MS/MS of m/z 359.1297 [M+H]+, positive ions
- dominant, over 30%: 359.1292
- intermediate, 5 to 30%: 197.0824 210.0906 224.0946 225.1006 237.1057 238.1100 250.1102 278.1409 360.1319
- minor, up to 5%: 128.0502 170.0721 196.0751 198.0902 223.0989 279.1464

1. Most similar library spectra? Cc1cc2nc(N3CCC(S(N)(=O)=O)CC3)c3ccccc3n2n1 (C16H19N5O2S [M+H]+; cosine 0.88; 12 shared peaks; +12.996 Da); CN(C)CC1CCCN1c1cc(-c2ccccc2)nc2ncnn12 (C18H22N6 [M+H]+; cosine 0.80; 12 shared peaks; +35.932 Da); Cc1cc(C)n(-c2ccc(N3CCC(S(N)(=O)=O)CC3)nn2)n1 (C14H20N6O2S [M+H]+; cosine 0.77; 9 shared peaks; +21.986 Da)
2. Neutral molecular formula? C16H18N6O2S
3. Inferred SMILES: NS(=O)(=O)C1CCN(c2cc(-c3ccccc3)nc3ncnn23)CC1
4. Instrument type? Bruker timsTOF Pro 2
5. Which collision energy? 20/40/60 eV combined
6. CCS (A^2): 182.9
